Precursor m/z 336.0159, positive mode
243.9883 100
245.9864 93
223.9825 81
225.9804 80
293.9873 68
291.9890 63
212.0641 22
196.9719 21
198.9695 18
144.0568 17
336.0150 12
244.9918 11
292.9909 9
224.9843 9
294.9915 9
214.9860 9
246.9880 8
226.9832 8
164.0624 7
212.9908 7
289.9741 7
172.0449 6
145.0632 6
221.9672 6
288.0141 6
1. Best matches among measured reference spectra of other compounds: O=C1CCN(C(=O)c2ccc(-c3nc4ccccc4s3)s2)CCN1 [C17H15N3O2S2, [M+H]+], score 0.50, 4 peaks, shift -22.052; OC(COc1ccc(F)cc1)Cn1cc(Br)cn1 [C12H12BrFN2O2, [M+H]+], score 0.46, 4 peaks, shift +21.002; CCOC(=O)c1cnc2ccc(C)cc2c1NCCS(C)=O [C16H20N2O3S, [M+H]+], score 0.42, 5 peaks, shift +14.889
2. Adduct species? [M+H]+
3. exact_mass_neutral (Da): 335.0081
4. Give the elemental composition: C11H12BrF2N3O2
5. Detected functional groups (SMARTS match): amide, pyridine, morpholine, aryl bromide
6. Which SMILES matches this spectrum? O=C(Nc1cnc(N2CCOCC2)c(Br)c1)C(F)F
7. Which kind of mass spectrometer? Bruker timsTOF Pro 2
8. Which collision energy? 40 eV
9. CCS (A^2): 163.8
